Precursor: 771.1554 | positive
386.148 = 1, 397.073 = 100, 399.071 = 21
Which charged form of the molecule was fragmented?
[2M+Na]+
Which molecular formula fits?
C19H16ClFN2O3
Instrument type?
Bruker timsTOF Pro 2
Collision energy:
stepped 20/40/60 eV
Collision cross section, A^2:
258.5
